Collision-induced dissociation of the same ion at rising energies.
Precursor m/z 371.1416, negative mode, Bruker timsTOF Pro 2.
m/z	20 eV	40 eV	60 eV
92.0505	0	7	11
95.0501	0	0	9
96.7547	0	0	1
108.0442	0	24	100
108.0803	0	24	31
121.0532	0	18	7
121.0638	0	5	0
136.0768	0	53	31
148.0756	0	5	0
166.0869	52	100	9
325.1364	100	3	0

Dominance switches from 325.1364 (C16H19F2N2O3-) to 108.0442 (C6H6NO-) across the collision energy range.
ADDUCT	[M+HCOO]-
FRAGMENTS	325.1364 C16H19F2N2O3-, 166.0869 C9H12NO2-, 136.0768 C8H10NO-, 121.0532 C7H7NO-, 108.0803 C7H10N-, 108.0442 C6H6NO-, 92.0505 C6H6N-
FORMULA	C16H20F2N2O3
SMILES	Cc1cc(C2(C(=O)NC3CC4C(C3)C4(F)F)CCOCC2)on1
